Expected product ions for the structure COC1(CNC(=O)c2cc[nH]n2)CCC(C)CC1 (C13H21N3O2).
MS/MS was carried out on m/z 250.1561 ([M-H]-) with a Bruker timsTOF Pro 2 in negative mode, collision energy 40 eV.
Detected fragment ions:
- +++ (over 30%): 218.130 [C12H16N3O-],67.031 [C3H3N2-]
- ++ (5 to 30%): 120.081 [C8H10N-],250.154 [C13H20N3O2-]
- + (up to 5%): 92.026 [C4H2N3-]
